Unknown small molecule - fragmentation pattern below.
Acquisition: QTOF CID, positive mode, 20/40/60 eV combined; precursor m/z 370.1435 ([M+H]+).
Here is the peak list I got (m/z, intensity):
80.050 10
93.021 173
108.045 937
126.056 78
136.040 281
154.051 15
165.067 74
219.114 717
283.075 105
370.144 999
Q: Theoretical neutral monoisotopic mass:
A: 369.1358
Q: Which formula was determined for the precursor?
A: C16H24N3O5S+
Q: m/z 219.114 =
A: C12H15N2O2+
Q: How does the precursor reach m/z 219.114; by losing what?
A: C4H9NO3S
Q: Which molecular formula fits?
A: C16H23N3O5S
Q: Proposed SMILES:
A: COc1cccc(C(=O)N2CCCC(S(=O)(=O)N3CCOCC3)C2)n1
Q: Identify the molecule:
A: 4-{[1-(6-methoxypyridine-2-carbonyl)piperidin-3-yl]sulfonyl}morpholine
